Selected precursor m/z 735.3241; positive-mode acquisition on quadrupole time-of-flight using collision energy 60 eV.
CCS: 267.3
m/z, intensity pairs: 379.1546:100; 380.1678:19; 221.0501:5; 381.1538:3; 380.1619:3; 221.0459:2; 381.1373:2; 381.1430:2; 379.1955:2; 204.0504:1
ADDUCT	[2M+Na]+
FORMULA	C19H24N4OS
GROUPS	amide; thioether; benzene ring; pyrimidine
SMILES	Cc1cc(N)nc(SCC(=O)NC(C)c2ccc3c(c2)CCCC3)n1
NAME	2-[(4-amino-6-methylpyrimidin-2-yl)sulfanyl]-N-[1-(5,6,7,8-tetrahydronaphthalen-2-yl)ethyl]acetamide
